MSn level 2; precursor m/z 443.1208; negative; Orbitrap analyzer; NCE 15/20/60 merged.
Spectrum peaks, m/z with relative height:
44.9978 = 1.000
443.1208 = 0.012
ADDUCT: [M+HCOO]-
FORMULA: C17H20F2N4O3S
NAME: N-{[5-(2,4-DIFLUOROBENZENESULFONYL)-3-METHYL-3H,4H,5H,6H,7H-IMIDAZO[4,5-C]PYRIDIN-2-YL]METHYL}PROPANAMIDE
SMILES: C(NC(=O)CC)c1nc2c(n1C)CN(S(=O)(=O)c1ccc(F)cc1F)CC2
